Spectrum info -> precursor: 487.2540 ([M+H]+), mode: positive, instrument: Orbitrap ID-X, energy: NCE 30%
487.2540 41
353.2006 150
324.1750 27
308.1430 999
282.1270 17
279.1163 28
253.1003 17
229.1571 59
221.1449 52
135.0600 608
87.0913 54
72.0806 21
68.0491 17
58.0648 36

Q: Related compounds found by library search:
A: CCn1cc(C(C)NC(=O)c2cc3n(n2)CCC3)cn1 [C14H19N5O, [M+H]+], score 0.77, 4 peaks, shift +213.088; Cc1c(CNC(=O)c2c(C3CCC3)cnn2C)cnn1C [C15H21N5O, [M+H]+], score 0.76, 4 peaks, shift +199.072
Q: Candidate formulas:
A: C26H35FN4O2S (+0.5 ppm), C13H34F4N10O3S (-1.0 ppm), C15H32F2N10O6 (-1.5 ppm), C18H39FN6O4S2 (+1.9 ppm), C14H35F4N8O4P (+2.5 ppm); 88 CHNOPSFCl formulas within 5 ppm
Q: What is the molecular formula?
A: C26H35FN4O2S
Q: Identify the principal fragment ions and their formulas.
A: 353.2006 C17H29N4O2S+, 308.1430 C15H22N3O2S+, 221.1449 C13H18FN2+, 135.0600 C9H8F+, 87.0913 C4H11N2+
Q: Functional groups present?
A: tertiary amine, aniline nitrogen, sulfonamide, benzene ring, piperazine, pyrrolidine, aryl fluoride
Q: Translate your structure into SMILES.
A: CN(C)C1CN(C2CCc3cccc(F)c32)CC1c1ccc(N2CCN(S(C)(=O)=O)CC2)cc1
